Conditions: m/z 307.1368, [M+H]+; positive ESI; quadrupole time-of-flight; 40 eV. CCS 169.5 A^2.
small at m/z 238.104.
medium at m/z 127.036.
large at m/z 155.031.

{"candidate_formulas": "C15H16F2N4O (+1.0 ppm), C7H20F2N6O3S (+3.1 ppm), C13H21F2N2O2P (-4.4 ppm); 35 CHNOPSFCl formulas within 10 ppm", "formula": "C15H16F2N4O", "fragments": "155.031 C8H5F2O+; 127.036 C7H5F2+", "groups": "amide; benzene ring; piperidine; aryl fluoride", "smiles": "Cc1cc(C(=O)N2CCCC(n3ccnn3)C2)c(F)cc1F"}
